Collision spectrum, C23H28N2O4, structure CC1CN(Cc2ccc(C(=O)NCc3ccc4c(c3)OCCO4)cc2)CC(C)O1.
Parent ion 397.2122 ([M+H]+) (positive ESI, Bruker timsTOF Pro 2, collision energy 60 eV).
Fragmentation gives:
peak,peak_mz,Rel. Int.,ion
1,91.0547,100,C7H7+
2,149.0601,21,C9H9O2+
3,164.0712,15,C9H10NO2+
4,119.0496,12,C8H7O+
5,137.0604,12,C8H9O2+
6,225.0915,4,
7,208.0763,4,C14H10NO+
8,123.0447,3,C7H7O2+
9,77.0393,2,C6H5+
Collision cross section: 215.6
